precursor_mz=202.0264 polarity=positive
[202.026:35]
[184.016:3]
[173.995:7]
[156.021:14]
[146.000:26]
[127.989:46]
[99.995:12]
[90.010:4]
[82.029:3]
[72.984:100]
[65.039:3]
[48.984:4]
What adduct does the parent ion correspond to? [M+H]+. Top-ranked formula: C8H8ClNO3. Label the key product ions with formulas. 156.021 C7H7ClNO+, 146.000 C5H5ClNO2+, 127.989 C5H3ClNO+. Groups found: carboxylic acid, pyridine, aryl chloride. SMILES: CCOc1ccc(Cl)c(C(=O)O)n1. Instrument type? Orbitrap ID-X, MSn scans merged into one pseudo-MS2. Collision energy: merged NCE 20/30/40/60.
